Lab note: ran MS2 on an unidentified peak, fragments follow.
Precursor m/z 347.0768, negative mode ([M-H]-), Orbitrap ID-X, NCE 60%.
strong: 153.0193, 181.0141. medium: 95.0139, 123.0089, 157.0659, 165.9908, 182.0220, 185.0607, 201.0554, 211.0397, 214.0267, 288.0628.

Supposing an [M-H]- ion, M works out to 347.0768 + 1.0073 = 348.0841 Da.
A 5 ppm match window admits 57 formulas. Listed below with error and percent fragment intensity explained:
C15H18F2O5S -0.6 ppm, 100%
C17H16O8 -1.3 ppm, 100%
C11H17N4O7P +1.7 ppm, 100%
C10H13FN6O7 +3.2 ppm, 100%
Tie-break: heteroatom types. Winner C17H16O8 (-1.3 ppm, RDBE 10); runner-up C15H18F2O5S needs more element kinds.
Assigned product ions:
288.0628 C15H12O6-, loss of C2H3O2
211.0397 C13H7O3-, loss of C4H8O5
182.0220 C8H6O5-, loss of C9H9O3
181.0141 C8H5O5-, loss of C9H10O3
153.0193 C7H5O4-, loss of C10H10O4
123.0089 C6H3O3-, loss of C11H12O5
Putative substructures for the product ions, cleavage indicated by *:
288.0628 *c1cc(OC)cc(O)c1Oc1cc(C)cc(O)c1C(=O)O
153.0193 *Oc1cc(*)cc(O)c1C(=O)O
It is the C17H16O8 compound drawn as COC(=O)c1cc(OC)cc(O)c1Oc1cc(C)cc(O)c1C(=O)O.
Class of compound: Diphenylethers
